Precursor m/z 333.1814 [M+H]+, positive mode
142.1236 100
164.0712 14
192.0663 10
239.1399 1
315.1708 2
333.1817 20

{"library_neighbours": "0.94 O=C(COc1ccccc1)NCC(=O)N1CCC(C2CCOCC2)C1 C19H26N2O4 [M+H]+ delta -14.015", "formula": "C18H24N2O4", "groups": "amide, benzene ring, piperidine", "smiles": "O=C(COc1ccccc1)NCC(=O)N1CCCC2(CCOC2)C1", "instrument": "Bruker timsTOF Pro 2", "collision_energy": "20 eV", "ccs": "178.1"}
